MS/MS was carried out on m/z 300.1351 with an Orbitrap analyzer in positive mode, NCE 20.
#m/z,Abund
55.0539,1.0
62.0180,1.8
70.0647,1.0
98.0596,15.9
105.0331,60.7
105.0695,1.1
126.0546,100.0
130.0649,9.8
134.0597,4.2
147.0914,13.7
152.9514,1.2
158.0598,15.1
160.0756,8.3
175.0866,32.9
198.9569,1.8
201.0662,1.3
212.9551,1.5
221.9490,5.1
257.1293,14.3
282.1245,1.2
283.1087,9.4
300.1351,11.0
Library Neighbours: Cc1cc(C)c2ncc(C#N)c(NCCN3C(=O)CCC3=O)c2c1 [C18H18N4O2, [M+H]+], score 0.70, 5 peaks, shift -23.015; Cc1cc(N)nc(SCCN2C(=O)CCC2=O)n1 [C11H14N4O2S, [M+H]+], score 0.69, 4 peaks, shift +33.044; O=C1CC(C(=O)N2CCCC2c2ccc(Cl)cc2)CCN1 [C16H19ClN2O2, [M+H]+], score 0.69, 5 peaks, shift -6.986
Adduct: [M+H]+
Formula: C16H17N3O3
Precursor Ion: C16H18N3O3+
Rdbe: 10
Groups: amide; lactam; benzene ring
Smiles: Cc1noc(-c2ccccc2)c1NC(=O)C1CCNC(=O)C1
